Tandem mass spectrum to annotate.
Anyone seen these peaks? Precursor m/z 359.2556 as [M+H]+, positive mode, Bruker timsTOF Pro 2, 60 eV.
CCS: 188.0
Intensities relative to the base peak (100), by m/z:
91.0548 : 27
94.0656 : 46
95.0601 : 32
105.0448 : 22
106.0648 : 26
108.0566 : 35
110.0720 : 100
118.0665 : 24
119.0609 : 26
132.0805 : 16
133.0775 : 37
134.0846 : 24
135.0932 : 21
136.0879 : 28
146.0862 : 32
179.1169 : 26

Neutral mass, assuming [M+H]+: 359.2556 - 1.0073 = 358.2483 Da.
Of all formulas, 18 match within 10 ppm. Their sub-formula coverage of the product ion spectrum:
C19H30N6O +0.6 ppm, 100%
C16H31FN6O2 -2.6 ppm, 88%
C19H35FN2OS +8.1 ppm, 88%
We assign C19H30N6O, which fits the MS/MS peaks best (+0.6 ppm; RDBE = 8).
Major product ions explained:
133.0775 C8H9N2+, loss of C11H22N4O
110.0720 C5H8N3+, loss of C14H23N3O
108.0566 C5H6N3+, loss of C14H25N3O
95.0601 C5H7N2+, loss of C14H24N4O
94.0656 C6H8N+, loss of C13H23N5O
Assigned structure Cc1cc(N2CCC(NCC3CCCOC3c3ccnn3C)CC2)[nH]n1; molecular formula C19H30N6O.
Note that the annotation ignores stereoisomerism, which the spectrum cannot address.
